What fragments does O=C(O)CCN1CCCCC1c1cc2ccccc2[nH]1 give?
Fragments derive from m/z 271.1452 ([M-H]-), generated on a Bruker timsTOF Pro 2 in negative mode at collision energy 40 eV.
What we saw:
116.050 63 C8H6N-
129.058 11 C9H7N-
130.066 6 C9H8N-
142.066 5 C10H8N-
155.074 12 C11H9N-
170.097 5 C12H12N-
197.108 11 C13H13N2-
199.124 100 C13H15N2-
Ion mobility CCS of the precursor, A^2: 168.4
